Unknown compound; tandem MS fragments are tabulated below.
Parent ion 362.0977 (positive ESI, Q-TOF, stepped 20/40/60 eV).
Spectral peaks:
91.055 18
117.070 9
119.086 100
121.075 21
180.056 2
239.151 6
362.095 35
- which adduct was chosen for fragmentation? [M+Na]+
- Write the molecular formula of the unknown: C15H21N3O2S2
- Deduced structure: Cc1cccc(C)c1CS(=O)(=O)c1nnc(NCC(C)C)s1
